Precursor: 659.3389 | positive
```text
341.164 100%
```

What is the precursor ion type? [2M+Na]+. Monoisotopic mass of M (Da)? 318.1744. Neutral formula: C18H23FN2O2. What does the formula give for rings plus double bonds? 8. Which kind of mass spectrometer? Bruker timsTOF Pro 2. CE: 60 eV. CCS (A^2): 250.0.
